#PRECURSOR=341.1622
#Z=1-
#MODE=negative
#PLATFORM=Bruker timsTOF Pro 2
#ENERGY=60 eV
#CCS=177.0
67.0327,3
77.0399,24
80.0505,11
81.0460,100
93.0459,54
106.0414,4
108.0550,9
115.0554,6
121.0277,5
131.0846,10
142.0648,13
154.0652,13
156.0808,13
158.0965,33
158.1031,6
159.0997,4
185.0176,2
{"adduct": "[M-H]-", "neutral_mass": "342.1692", "formula": "C18H22N4O3", "smiles": "Cc1n[nH]cc1CNC(=O)N1CCC(c2ccccc2C(=O)O)CC1"}
